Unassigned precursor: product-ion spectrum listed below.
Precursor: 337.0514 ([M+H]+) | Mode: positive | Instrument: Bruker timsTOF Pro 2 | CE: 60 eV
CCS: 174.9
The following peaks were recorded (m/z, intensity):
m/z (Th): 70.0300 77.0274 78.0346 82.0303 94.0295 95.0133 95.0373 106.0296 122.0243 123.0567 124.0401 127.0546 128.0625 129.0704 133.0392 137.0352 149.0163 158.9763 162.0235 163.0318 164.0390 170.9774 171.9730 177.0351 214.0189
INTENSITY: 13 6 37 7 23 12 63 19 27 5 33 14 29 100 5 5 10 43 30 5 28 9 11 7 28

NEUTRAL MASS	336.0432
PRECURSOR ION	C16H15Cl2N2O2+
FRAGMENTS	214.0189 C10H10Cl2N+; 164.0390 C10H9Cl+; 162.0235 C10H7Cl+; 158.9763 C7H5Cl2+; 129.0704 C10H9+; 128.0625 C10H8+; 124.0401 C6H6NO2+; 78.0346 C5H4N+
FORMULA	C16H14Cl2N2O2
RDBE	10
GROUPS	amide, phenol, benzene ring, pyridine, pyrrolidine, aryl chloride
NAME	5-[2-(3,4-dichlorophenyl)pyrrolidine-1-carbonyl]pyridin-2-ol
SMILES	O=C(c1ccc(O)nc1)N1CCCC1c1ccc(Cl)c(Cl)c1
